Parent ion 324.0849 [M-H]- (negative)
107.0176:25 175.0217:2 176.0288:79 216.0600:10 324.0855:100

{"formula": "C14H19N3O2S2", "fragments": "216.0600 C11H10N3S-, 176.0288 C8H6N3S-, 107.0176 C3H7O2S-", "rdbe": "7", "smiles": "O=S(=O)(CCCSc1nnc(-c2ccccc2)[nH]1)C(C)C", "instrument": "Bruker timsTOF Pro 2", "collision_energy": "20 eV", "ccs": "173.1"}
